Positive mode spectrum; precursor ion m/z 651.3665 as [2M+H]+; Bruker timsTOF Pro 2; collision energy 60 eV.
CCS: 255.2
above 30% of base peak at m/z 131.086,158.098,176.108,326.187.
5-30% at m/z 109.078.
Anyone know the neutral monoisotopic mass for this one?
325.1790
Which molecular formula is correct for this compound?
C19H23N3O2
Annotated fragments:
326.187 C19H24N3O2+; 176.108 C11H14NO+; 158.098 C11H12N+
Output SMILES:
Cc1n[nH]c(C)c1CCC(=O)N1CCC2(C1)OCc1ccccc12
